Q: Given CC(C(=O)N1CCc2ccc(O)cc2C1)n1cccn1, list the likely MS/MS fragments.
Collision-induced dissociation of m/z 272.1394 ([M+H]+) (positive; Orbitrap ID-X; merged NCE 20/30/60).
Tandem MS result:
148.0756 = 1000 (C9H10NO+); 95.0602 = 812 (C5H7N2+); 272.1396 = 792 (C15H18N3O2+); 176.1071 = 281 (C11H14NO+); 68.0492 = 125 (C4H6N+); 146.0599 = 104 (C9H8NO+); 121.0646 = 104 (C8H9O+); 69.0444 = 64 (C3H5N2+); 133.0520 = 64 (C8H7NO+); 150.0913 = 60 (C9H12NO+); 105.0696 = 57 (C8H9+); 133.0647 = 42 (C9H9O+); 131.0489 = 38 (C9H7O+); 204.1019 = 35 (C12H14NO2+); 120.0806 = 34 (C8H10N+); 103.0539 = 28 (C8H7+); 56.0492 = 23 (C3H6N+)
